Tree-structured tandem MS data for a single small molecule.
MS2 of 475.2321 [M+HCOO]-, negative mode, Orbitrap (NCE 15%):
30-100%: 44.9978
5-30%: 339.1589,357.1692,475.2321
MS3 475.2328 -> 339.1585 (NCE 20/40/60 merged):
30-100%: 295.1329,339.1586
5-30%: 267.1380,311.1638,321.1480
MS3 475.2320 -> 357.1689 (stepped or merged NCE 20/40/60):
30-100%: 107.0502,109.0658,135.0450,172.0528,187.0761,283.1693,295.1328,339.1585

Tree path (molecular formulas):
C26H35O8- -(C5H12O4)-> C21H23O4-
C26H35O8- -(C5H10O3)-> C21H25O5-
{"formula": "C25H34O6", "name": "budesonide", "smiles": "CCCC1OC2CC3C4CCC5=CC(=O)C=CC5(C)C4C(O)CC3(C)C2(C(=O)CO)O1"}
